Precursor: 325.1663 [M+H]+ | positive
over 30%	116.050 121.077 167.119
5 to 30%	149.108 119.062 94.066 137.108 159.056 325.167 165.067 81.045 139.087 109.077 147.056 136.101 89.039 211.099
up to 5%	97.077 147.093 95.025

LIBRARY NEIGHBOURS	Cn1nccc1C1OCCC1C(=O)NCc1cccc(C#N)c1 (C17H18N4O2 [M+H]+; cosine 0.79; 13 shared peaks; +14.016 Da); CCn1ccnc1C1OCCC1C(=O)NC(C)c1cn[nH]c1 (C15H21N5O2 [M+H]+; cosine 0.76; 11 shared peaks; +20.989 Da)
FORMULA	C18H20N4O2
PRECURSOR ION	C18H21N4O2+
SMILES	CCn1nccc1C1OCCC1C(=O)NCc1cccc(C#N)c1
INSTRUMENT	Bruker timsTOF Pro 2
COLLISION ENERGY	40 eV
CCS	170.5
